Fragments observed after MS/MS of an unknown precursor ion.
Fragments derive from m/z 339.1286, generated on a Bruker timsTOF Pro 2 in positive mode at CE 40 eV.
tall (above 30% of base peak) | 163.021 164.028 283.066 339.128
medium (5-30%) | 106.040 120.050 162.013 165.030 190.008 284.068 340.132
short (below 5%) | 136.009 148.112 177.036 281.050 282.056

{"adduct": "[M+H]+", "formula": "C18H18N4OS", "groups": "amide; benzene ring; thiazole; pyrimidine", "smiles": "CCCCN(C(=O)c1cnc(-c2ncccn2)s1)c1ccccc1"}
